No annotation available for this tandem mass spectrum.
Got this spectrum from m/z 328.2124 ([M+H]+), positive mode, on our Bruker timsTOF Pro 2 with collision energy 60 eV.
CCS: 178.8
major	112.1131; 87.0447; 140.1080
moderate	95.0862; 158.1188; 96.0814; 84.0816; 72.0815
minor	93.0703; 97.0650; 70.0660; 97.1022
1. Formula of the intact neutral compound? C17H29NO5
2. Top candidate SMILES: CC1CCC(C(=O)OC(C)(C)C)C(C)N1C(=O)C1COCCO1
3. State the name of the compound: rac-tert-butyl (2R,3R,6S)-1-(1,4-dioxane-2-carbonyl)-2,6-dimethylpiperidine-3-carboxylate
